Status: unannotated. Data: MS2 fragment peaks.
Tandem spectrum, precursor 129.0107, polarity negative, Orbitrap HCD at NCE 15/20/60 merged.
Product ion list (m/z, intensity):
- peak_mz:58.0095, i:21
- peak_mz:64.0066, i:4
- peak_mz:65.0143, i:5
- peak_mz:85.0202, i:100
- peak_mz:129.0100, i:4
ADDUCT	[M-H]-
FORMULA	C4H3FN2O2
SMILES	c1(C(=O)O)[nH]ncc1F
